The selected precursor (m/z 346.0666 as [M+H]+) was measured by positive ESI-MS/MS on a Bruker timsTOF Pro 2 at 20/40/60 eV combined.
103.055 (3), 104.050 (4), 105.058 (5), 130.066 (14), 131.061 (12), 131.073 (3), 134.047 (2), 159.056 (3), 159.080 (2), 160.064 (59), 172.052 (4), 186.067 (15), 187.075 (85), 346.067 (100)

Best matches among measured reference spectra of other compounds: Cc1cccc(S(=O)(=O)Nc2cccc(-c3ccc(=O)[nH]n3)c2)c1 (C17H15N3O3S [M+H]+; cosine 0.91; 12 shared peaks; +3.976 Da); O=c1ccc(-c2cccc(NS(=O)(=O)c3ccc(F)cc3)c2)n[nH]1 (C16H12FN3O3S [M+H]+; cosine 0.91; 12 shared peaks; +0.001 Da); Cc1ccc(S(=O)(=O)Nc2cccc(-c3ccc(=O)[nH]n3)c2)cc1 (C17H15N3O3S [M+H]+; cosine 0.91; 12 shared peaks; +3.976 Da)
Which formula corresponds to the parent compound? C16H12FN3O3S
Molecular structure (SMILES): O=c1ccc(-c2cccc(NS(=O)(=O)c3cccc(F)c3)c2)n[nH]1
Identify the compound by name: 3-fluoro-N-[3-(6-oxo-1,6-dihydropyridazin-3-yl)phenyl]benzene-1-sulfonamide
